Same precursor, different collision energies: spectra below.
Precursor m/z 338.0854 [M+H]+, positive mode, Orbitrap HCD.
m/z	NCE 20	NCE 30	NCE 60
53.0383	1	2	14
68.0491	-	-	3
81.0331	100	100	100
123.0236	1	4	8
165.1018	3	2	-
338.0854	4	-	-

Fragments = 81.0331 C5H5O+; 53.0383 C4H5+
Formula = C16H16FNO4S
Smiles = O=C(c1cccc(F)c1)N1CCC(S(=O)(=O)Cc2ccco2)C1
